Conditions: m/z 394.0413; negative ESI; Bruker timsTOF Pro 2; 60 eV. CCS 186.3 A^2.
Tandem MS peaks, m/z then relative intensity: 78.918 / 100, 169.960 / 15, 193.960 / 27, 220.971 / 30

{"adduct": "[M+HCOO]-", "formula": "C15H16BrN3O2", "groups": "amide, benzene ring, pyrazole, aryl bromide", "smiles": "O=C(NCC1CCOC1)c1cnn(-c2ccc(Br)cc2)c1"}
